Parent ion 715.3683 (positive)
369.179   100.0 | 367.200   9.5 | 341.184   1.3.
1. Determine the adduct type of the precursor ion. [2M+Na]+
2. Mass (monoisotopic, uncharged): 346.1893
3. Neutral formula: C19H26N2O4
4. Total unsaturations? 8
5. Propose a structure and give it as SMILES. COc1ccccc1C1(CNC(=O)CN2CCCCC(O)C2=O)CC1
6. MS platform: Bruker timsTOF Pro 2
7. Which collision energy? stepped 20/40/60 eV
8. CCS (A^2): 263.4
